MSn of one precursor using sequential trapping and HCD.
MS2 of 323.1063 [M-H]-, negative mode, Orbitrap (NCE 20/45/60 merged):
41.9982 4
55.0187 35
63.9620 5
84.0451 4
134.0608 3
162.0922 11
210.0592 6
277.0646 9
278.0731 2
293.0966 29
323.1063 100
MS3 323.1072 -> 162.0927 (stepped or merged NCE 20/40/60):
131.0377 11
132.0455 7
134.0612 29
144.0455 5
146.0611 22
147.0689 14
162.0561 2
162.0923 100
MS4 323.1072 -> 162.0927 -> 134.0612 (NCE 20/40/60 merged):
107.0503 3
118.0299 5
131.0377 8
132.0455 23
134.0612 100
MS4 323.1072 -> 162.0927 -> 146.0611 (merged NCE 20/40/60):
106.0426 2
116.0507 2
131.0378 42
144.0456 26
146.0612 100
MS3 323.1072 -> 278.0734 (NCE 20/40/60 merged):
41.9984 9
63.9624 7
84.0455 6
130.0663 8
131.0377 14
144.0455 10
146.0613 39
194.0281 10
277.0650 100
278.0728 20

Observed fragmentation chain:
C15H19N2O4S- -(C2H5O)-> C13H14N2O3S-
FORMULA	C15H20N2O4S
NAME	3-methyl-N-[(1-methyl-1,2,3,4-tetrahydroquinolin-7-yl)sulfonyl]oxetane-3-carboxamide
SMILES	CN1CCCc2ccc(S(=O)(=O)NC(=O)C3(C)COC3)cc21
